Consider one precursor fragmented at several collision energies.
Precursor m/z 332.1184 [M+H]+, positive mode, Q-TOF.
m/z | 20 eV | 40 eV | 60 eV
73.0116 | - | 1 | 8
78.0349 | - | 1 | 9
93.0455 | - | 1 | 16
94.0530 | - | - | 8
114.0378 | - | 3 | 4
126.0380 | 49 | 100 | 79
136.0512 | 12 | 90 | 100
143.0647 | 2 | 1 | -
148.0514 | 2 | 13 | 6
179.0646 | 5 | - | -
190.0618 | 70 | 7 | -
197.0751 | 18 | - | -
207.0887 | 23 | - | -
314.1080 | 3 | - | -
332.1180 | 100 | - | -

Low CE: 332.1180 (C15H18N5O2S+) most intense. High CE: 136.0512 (C6H6N3O+) most intense.
Exercise: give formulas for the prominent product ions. 207.0887 C9H11N4O2+, 197.0751 C9H13N2OS+, 190.0618 C9H8N3O2+, 148.0514 C7H6N3O+, 136.0512 C6H6N3O+, 126.0380 C6H8NS+
Proposed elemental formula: C15H17N5O2S
Canonical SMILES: Cc1csc(CCNC(=O)CCn2nc3ccccn3c2=O)n1
